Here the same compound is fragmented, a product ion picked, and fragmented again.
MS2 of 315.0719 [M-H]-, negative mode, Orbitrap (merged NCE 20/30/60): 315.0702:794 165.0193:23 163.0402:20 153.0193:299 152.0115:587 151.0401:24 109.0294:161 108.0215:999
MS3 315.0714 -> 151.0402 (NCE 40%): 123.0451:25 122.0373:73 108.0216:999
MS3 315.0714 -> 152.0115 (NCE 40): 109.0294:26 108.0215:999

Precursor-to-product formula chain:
C13H15O9- -(C5H8O6)-> C8H7O3-
C13H15O9- -(C6H11O5)-> C7H4O4-
Anyone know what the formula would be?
C13H16O9
Chemical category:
Organooxygen compounds / Carbohydrates and carbohydrate conjugates
Connectivity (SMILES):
O=C(O)c1cc(OC2OC(CO)C(O)C(O)C2O)ccc1O
